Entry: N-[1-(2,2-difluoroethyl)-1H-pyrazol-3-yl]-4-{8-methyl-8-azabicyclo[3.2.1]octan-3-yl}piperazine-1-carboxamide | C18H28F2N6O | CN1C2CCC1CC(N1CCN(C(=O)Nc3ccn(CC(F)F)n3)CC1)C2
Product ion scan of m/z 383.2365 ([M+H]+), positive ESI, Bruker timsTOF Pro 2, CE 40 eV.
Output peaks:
S over 30% at m/z 124.113 [C8H14N+].
M 5 to 30% at m/z 98.097 [C6H12N+] 210.197 [C12H24N3+].
W up to 5% at m/z 174.049 [C6H6F2N3O+] 383.238 [C18H29F2N6O+].
CCS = 179.1
